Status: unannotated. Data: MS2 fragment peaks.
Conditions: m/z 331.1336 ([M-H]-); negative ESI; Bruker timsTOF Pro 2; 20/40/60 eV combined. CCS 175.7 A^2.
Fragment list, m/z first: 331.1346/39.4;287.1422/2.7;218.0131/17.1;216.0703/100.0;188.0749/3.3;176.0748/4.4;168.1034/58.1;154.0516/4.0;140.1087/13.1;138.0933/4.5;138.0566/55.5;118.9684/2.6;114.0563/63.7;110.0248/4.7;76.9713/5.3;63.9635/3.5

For [M-H]- the neutral molecule weighs 331.1336 + 1.0073 = 332.1409.
Formula: C14H24N2O5S, +0.9 ppm, RDBE 4 (one of 58 candidates at 10 ppm).
Main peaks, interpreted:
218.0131 C7H8NO5S-, loss of C7H15N
216.0703 C9H14NO3S-, loss of C5H9NO2
138.0566 C7H8NO2-, loss of C7H15NO3S
114.0563 C5H8NO2-, loss of C9H15NO3S
76.9713 CHO2S-, loss of C13H22N2O3
Substructures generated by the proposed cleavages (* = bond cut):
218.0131 *S(=O)(=O)CC(=O)N1CCCC1C(=O)O
216.0703 *C(=O)CS(=O)(=O)NC1CCC(C)CC1
138.0566 *CC(=O)N1CCCC1C(*)=O
114.0563 *N1CCCC1C(=O)O
Answer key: 1-{2-[(4-methylcyclohexyl)sulfamoyl]acetyl}pyrrolidine-2-carboxylic acid (C14H24N2O5S); SMILES CC1CCC(NS(=O)(=O)CC(=O)N2CCCC2C(=O)O)CC1
